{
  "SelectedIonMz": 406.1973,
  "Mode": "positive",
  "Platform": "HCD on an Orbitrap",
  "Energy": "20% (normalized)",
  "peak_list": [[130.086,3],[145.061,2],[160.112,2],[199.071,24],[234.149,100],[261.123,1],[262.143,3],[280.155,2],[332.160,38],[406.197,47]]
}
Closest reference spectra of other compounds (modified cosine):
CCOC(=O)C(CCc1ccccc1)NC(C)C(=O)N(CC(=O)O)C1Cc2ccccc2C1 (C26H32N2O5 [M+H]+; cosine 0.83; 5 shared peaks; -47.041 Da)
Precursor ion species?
[M+H]+
Formula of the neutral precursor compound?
C20H27N3O6
Identity:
imidapril
Elucidated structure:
CCOC(=O)C(CCc1ccccc1)NC(C)C(=O)N1C(=O)N(C)CC1C(=O)O
